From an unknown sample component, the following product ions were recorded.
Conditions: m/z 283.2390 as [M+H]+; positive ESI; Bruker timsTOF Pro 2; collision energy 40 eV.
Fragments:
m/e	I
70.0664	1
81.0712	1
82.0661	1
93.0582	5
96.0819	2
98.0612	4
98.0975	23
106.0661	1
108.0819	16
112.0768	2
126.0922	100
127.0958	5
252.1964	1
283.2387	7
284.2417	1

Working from [M+H]+: M = 283.2390 - 1.0073 = 282.2317 Da.
At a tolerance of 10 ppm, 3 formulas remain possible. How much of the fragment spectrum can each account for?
C16H30N2O2 +3.5 ppm, 95%
C9H27FN8O +9.0 ppm, 4%
C11H28F2N6 -9.3 ppm, 3%
Assigned: C16H30N2O2; ppm error +3.5; rings + double bonds 3.
Observed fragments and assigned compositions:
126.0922 C7H12NO+, loss of C9H19NO
108.0819 C7H10N+, loss of C9H21NO2
98.0975 C6H12N+, loss of C10H19NO2
98.0612 C5H8NO+, loss of C11H23NO
93.0582 C6H7N+, loss of C10H24NO2
Structure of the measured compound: N-{[(2S,3R)-2-tert-butyloxolan-3-yl]methyl}-1-methylpiperidine-4-carboxamide, C16H30N2O2, CN1CCC(C(=O)NCC2CCOC2C(C)(C)C)CC1.
